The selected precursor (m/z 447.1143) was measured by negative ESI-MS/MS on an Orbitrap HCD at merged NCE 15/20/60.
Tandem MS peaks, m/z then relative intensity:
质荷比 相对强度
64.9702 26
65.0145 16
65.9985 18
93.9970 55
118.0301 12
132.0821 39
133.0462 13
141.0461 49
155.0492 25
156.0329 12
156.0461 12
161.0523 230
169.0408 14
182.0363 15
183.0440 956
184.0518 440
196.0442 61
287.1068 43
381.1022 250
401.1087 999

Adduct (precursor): [M+HCOO]-
Deduce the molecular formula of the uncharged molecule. C19H19FN4O3S
Write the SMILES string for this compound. N(C(=O)c1cn[nH]c1-c1ccccc1F)C(C)c1cccc(S(=O)(=O)NC)c1
